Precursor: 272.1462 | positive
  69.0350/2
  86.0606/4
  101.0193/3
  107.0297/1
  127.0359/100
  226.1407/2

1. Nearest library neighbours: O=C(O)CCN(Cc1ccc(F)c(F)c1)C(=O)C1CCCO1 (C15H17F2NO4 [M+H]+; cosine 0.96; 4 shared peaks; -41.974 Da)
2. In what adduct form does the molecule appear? [M+H]+
3. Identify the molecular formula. C14H19F2NO2
4. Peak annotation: 127.0359 C7H5F2+, 86.0606 C4H8NO+
5. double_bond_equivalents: 5
6. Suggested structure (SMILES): CC(CCc1ccc(F)c(F)c1)NC(=O)C(C)(C)O
7. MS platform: Bruker timsTOF Pro 2
8. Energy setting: 40 eV
9. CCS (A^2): 156.4
